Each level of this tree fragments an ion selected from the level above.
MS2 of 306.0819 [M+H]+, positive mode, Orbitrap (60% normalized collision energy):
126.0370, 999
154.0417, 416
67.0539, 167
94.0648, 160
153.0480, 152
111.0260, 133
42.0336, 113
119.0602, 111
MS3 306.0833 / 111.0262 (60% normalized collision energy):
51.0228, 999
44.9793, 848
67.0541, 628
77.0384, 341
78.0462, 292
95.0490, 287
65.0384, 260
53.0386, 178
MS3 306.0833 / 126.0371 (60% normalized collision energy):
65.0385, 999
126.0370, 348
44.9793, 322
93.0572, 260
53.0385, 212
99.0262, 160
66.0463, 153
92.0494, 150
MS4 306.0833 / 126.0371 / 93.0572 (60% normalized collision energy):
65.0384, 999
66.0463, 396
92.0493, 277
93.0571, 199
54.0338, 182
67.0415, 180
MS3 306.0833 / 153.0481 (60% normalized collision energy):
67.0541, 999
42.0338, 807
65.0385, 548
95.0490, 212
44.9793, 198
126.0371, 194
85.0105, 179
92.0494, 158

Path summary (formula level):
C15H17ClN3S+, minus C9H9ClN2 gives C6H8NS+, minus HS gives C6H7N+
C15H17ClN3S+, minus C8H8ClN gives C7H9N2S+
1. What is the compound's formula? C15H16ClN3S
2. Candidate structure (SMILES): CC(=NNc1nc2c(s1)CCCC2)c1ccc(Cl)cc1
